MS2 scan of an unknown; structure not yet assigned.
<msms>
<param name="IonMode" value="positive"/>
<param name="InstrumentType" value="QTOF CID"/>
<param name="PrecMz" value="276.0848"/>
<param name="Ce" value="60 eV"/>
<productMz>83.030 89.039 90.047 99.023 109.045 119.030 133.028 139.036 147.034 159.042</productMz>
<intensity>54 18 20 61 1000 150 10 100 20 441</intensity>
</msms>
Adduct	[M+H]+
Formula	C12H12F3NO3
Groups	ester, amide, methoxy, benzene ring, trifluoromethyl
Smiles	FC(F)(F)c1ccc(CC(=O)NCC(=O)OC)cc1
